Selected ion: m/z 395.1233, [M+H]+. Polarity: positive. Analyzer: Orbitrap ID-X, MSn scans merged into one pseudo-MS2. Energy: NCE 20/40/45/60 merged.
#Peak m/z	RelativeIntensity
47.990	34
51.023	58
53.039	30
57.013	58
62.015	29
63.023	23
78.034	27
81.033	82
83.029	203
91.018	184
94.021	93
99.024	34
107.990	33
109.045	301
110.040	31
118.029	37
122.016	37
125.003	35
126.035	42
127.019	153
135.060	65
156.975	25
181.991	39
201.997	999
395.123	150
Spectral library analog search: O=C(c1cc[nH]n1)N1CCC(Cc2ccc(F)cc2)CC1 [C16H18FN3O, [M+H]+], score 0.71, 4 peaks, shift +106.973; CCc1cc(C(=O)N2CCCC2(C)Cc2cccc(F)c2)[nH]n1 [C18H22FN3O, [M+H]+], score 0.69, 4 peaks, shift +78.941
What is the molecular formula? C19H20F2N2O3S
Fragment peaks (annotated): 201.997 C7H5FNO3S+; 109.045 C7H6F+; 91.018 C6H3O+
Annotation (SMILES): NS(=O)(=O)c1cc(C(=O)N2CCCCC2Cc2ccc(F)cc2)ccc1F
